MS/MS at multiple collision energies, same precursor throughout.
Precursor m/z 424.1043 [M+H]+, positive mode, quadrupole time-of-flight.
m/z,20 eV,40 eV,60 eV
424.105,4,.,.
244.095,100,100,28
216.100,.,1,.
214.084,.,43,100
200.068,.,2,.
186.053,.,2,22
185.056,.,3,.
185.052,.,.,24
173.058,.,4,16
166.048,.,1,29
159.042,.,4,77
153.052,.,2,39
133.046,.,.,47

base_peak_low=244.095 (C12H13F3NO+); base_peak_high=214.084 (C11H11F3N+)
1. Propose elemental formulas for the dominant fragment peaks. 244.095 C12H13F3NO+; 214.084 C11H11F3N+; 186.053 C9H7F3N+; 173.058 C9H8F3+; 159.042 C8H6F3+
2. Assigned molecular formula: C20H17ClF3N3O2
3. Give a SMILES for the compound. FC(F)(F)c1ccc(C2CN(Cc3nc(-c4cccc(Cl)c4)no3)CCO2)cc1
